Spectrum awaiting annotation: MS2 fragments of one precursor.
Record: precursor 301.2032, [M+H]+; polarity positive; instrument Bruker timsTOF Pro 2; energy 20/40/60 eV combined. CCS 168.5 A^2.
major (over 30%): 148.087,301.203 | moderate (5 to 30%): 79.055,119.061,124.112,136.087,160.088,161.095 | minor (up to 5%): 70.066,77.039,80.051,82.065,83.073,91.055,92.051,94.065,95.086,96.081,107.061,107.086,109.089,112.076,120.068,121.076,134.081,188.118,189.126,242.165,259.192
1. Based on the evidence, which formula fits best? C17H24N4O
2. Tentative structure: CC(=O)N1CCCC1C1CCCN1c1ncnc2c1CCC2
